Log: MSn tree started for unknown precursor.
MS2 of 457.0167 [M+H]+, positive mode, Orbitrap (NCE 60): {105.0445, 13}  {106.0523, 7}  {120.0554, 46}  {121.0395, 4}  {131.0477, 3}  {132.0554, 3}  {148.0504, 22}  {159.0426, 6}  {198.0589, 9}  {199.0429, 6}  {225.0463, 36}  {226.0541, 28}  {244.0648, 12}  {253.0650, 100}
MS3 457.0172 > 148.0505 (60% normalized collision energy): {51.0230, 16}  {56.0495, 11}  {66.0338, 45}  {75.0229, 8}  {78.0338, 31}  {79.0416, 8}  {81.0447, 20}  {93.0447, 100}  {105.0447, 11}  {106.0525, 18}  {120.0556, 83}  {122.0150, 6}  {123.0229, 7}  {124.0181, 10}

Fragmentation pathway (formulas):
C16H15FIN4O3+ -(C9H9FINO2)-> C7H6N3O+
formula: C16H14FIN4O3
smiles: O=C(NOCCO)c1ccc2cncn2c1Nc1ccc(I)cc1F
